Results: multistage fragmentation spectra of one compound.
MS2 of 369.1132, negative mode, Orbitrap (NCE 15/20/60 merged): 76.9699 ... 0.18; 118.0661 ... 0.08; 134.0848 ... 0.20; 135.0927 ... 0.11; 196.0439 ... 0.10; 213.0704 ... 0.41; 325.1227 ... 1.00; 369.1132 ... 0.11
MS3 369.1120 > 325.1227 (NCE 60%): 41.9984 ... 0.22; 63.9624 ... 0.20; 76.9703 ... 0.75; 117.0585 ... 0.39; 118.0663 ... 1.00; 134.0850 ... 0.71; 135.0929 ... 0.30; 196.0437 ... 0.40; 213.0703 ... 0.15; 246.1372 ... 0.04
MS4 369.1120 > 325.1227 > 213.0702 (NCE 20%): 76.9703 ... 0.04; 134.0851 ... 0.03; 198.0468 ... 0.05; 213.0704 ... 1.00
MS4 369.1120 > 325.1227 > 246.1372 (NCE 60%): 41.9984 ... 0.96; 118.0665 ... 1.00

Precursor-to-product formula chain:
C16H21N2O6S- -(CO2)-> C15H21N2O4S- -(C6H8O2)-> C9H13N2O2S-
C16H21N2O6S- -(CO2)-> C15H21N2O4S- -(CH3O2S)-> C14H18N2O2-
ADDUCT	[M-H]-
FORMULA	C16H22N2O6S
SMILES	CC(NC(=O)C1(C(=O)O)CCOCC1)c1cccc(NS(C)(=O)=O)c1
